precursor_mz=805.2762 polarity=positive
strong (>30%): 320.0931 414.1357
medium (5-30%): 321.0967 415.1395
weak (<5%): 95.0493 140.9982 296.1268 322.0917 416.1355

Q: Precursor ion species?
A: [2M+Na]+
Q: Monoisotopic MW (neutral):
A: 391.1453
Q: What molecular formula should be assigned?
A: C20H25NO5S
Q: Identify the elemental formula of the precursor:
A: C40H50N2NaO10S2+
Q: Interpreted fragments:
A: 414.1357 C20H25NNaO5S+; 320.0931 C14H19NNaO4S+; 95.0493 C6H7O+
Q: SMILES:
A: CCCOc1ccc(C(=O)N(Cc2ccc(C)o2)C2CCS(=O)(=O)C2)cc1
Q: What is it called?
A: N-(1,1-dioxo-1lambda6-thiolan-3-yl)-N-[(5-methylfuran-2-yl)methyl]-4-propoxybenzamide
Q: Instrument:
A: Bruker timsTOF Pro 2
Q: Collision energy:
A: 60 eV
Q: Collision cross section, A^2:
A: 284.6
